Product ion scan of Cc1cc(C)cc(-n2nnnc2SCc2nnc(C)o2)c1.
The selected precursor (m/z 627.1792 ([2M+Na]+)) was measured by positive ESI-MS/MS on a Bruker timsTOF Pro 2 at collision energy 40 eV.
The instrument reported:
152.002:54 199.031:15 297.078:21 325.085:100[C13H14N6NaOS+]
CCS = 245.1
